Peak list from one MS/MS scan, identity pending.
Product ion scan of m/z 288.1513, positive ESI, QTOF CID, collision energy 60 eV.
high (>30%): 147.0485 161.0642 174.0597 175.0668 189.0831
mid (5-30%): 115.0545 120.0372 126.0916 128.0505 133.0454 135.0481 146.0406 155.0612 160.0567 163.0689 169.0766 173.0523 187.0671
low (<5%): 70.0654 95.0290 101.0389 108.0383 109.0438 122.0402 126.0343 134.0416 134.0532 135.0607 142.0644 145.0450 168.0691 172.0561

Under [M+H]+, neutral M equals 288.1513 - 1.0073 = 287.1440 Da.
Mass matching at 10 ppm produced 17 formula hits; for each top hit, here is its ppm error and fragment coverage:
C13H19F2N3O2 -1.8 ppm, 18%
C16H18FN3O +2.2 ppm, 95%
C8H22FN5O3S +4.5 ppm, 80%
C9H15F2N9 +7.6 ppm, 90%
C11H21N5O2S +8.5 ppm, 78%
Top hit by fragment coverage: C16H18FN3O [+2.2 ppm, RDBE 9]
Working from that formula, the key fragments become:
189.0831 C11H10FN2+, loss of C5H9NO
175.0668 C10H8FN2+, loss of C6H11NO
174.0597 C10H7FN2+, loss of C6H12NO
163.0689 C9H8FN2+, loss of C7H11NO
147.0485 C9H6FN+, loss of C7H13N2O
Output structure CCC(=O)N1CCN(c2ccnc3cc(F)ccc23)CC1, formula C16H18FN3O.
